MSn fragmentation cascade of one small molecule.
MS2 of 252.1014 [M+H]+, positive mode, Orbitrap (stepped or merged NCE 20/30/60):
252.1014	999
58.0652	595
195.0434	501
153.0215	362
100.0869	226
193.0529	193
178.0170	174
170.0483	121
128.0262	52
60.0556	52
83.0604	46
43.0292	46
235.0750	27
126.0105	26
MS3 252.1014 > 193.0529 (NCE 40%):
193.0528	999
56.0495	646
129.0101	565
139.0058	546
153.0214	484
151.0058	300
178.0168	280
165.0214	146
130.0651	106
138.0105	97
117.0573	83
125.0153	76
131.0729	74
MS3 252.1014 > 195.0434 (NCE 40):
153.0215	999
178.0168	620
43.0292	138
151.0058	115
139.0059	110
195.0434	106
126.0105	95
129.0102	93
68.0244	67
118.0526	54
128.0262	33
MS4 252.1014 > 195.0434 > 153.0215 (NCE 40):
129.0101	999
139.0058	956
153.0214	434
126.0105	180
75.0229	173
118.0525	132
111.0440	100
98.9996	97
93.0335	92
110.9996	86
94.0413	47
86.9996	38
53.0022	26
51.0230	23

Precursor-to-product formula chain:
C11H15ClN5+ -(CH5N3)-> C10H10ClN2+
C11H15ClN5+ -(C3H7N)-> C8H8ClN4+ -(CH2N2)-> C7H6ClN2+
{"formula": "C11H14ClN5", "class": "Aminotriazines", "name": "Cycloguanil", "smiles": "CC1(C)N=C(N)N=C(N)N1c1ccc(Cl)cc1"}
